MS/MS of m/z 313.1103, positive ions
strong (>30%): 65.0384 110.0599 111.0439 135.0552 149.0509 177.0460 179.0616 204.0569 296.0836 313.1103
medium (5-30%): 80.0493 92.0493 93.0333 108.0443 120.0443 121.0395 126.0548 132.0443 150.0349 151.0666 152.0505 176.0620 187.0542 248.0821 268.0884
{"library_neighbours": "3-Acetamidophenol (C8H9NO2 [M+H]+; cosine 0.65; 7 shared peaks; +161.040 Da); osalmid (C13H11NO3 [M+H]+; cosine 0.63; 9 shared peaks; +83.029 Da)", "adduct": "[M+H]+", "candidate_formulas": "C9H13FN10S (+0.3 ppm), C13H14F2N4O3 (-1.2 ppm), C16H13FN4O2 (+2.5 ppm), C14H18FN2O3P (-2.8 ppm), C12H18F2O7 (+3.1 ppm); 25 CHNOPSFCl formulas within 5 ppm", "formula": "C16H13FN4O2", "precursor_ion": "C16H14FN4O2+", "fragments": "204.0569 C10H7FN3O+; 110.0599 C6H8NO+; 65.0384 C5H5+", "smiles": "Oc1cccc(Nc2ncc(F)c(Nc3cccc(O)c3)n2)c1", "instrument": "Orbitrap ID-X", "collision_energy": "NCE 60%"}
